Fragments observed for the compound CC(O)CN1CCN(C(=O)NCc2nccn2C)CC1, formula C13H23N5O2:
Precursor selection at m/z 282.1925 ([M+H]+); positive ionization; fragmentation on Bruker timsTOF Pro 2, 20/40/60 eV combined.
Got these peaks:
idx           m/e           intensity (%) ion
=======================================================
1             95.0608       100           C5H7N2+
2             98.0967       2             C6H12N+
3             127.1234      4             C7H15N2+
4             138.0665      94            C6H8N3O+
5             145.1339      54            C7H17N2O+
